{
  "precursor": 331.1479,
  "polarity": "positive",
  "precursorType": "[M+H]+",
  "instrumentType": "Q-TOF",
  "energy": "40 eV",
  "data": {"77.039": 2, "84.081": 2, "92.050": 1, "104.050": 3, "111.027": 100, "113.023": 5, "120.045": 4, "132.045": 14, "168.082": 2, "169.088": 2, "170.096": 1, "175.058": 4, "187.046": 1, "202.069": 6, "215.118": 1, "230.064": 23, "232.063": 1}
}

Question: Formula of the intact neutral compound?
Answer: C18H22N2O2S
Question: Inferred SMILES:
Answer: c1c(NCc2ccc(C)s2)cccc1C(=O)N1CCCC(O)C1
